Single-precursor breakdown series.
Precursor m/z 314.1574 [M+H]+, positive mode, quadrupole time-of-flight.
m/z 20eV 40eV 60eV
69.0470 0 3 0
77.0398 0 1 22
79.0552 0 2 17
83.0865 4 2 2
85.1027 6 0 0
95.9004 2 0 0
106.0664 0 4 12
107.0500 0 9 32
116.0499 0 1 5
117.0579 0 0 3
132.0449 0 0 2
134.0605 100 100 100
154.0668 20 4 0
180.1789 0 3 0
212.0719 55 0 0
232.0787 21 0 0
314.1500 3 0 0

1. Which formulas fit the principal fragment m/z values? 232.0787 C10H12F2NO3+, 212.0719 C10H11FNO3+, 154.0668 C8H9FNO+, 134.0605 C8H8NO+
2. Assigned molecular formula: C16H21F2NO3
3. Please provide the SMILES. C1(OCC(=O)Nc2c(C)cccc2OC(F)F)CCCCC1
